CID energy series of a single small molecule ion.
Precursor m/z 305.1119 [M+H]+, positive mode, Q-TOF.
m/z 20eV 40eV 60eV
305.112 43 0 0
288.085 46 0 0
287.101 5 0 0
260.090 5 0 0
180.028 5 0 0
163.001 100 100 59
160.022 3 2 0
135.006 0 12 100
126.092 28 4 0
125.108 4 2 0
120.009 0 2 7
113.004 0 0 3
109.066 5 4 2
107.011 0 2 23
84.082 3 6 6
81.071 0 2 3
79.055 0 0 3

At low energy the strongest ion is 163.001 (C6H2F3O2+), but at high energy 135.006 (C5H2F3O+) outgrows it.
{"fragments": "288.085 C13H13F3NO3+, 163.001 C6H2F3O2+, 135.006 C5H2F3O+, 126.092 C7H12NO+, 107.011 C4H2F3+", "formula": "C13H15F3N2O3", "name": "N-(2,2-dimethyl-6-oxopiperidin-3-yl)-2-(trifluoromethyl)furan-3-carboxamide", "smiles": "CC1(C)NC(=O)CCC1NC(=O)c1ccoc1C(F)(F)F"}
